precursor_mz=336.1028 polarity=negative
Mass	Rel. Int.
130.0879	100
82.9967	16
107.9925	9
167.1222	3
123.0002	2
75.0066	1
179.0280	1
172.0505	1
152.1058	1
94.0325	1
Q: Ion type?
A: [M-H]-
Q: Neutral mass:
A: 337.1096
Q: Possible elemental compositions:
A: C23H15NO2 (-0.6 ppm), C15H19N3O4S (+1.3 ppm), C11H19N3O9 (-6.1 ppm); 67 CHNOPSFCl formulas within 10 ppm
Q: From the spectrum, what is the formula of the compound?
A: C15H19N3O4S
Q: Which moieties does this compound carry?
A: carboxylic acid, amide, thiophene
Q: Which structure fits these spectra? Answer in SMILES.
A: CC(C)(C)C(NC(=O)CCc1nnc(-c2ccsc2)o1)C(=O)O
Q: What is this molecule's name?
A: 3,3-dimethyl-2-{3-[5-(thiophen-3-yl)-1,3,4-oxadiazol-2-yl]propanamido}butanoic acid
Q: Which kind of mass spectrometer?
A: Bruker timsTOF Pro 2
Q: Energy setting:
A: 60 eV
Q: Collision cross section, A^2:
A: 177.4
